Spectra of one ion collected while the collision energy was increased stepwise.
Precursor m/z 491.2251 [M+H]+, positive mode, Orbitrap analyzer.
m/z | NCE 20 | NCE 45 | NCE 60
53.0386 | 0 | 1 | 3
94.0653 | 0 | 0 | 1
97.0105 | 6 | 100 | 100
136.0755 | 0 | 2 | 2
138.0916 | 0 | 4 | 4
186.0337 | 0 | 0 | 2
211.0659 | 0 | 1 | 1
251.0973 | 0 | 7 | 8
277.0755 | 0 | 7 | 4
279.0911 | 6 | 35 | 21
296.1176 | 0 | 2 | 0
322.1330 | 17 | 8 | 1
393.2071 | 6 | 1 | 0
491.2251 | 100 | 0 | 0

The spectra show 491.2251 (C23H35N6O2S2+) as the strongest signal at low energy, with 97.0105 (C5H5S+) taking its place at high energy.
{"fragments": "322.1330 C14H20N5O2S+; 279.0911 C12H15N4O2S+; 97.0105 C5H5S+", "formula": "C23H34N6O2S2", "smiles": "O=C1CCCN1c1nnc(N2CCCC(C(=O)NCCN(CCCC)Cc3cccs3)C2)s1"}
